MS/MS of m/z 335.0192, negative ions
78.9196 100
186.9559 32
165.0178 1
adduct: [M-H]-
formula: C15H14BrFN2O
fragments: 186.9559 C7H5BrF-, 78.9196 Br-
groups: amide, benzene ring, pyridine, aryl fluoride, aryl bromide
smiles: CC(NC(=O)Cc1ccc(F)cc1Br)c1cccnc1
instrument: Bruker timsTOF Pro 2
collision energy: stepped 20/40/60 eV
ccs: 168.7
